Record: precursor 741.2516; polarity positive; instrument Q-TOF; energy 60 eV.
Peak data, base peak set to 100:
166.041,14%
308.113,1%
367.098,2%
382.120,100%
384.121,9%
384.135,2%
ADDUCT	[2M+Na]+
FORMULA	C18H21N3O3S
SMILES	COc1ccc2c(c1)C1(CCO2)CC1C(=O)NC(C)c1nnc(C)s1
